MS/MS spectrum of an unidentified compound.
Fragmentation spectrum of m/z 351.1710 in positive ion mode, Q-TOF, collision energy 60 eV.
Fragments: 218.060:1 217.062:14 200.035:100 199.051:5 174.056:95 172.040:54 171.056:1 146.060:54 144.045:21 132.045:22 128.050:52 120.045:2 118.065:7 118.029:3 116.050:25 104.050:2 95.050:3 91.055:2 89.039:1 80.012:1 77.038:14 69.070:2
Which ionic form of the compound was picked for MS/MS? [M+H-H2O]+. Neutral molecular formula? C21H24N2O4. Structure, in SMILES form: O=C(NC1CCCC1)c1ccc(NC(=O)C2C3C=CC(C3)C2C(=O)O)cc1.
